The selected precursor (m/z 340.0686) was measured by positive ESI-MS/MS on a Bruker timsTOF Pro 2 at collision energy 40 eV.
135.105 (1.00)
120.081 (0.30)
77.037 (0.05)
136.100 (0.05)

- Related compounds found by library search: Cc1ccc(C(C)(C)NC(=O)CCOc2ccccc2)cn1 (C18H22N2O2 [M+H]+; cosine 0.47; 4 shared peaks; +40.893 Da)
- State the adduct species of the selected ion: [M+H]+
- From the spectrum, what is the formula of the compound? C15H17NO4S2
- Loss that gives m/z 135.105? C6H5O4S2
- Indicative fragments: 77.037 = phenyl
- What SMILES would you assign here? c1(S(=O)(=O)N(C)c2cc(C)ccc2C)cc(C)c(C(=O)O)s1
